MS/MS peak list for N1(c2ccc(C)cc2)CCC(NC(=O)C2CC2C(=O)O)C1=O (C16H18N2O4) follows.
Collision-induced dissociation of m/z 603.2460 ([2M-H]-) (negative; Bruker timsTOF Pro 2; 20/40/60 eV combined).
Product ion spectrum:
large (> 30 %):
301.1199
medium (5–30 %):
110.0615	257.1304
small (≤ 5 %):
138.0559
